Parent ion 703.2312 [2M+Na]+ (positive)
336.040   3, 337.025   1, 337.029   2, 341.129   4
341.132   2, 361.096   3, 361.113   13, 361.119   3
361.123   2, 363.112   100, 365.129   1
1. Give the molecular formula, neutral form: C19H17FN2O3
2. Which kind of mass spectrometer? Bruker timsTOF Pro 2
3. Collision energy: 40 eV
4. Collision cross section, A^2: 244.9
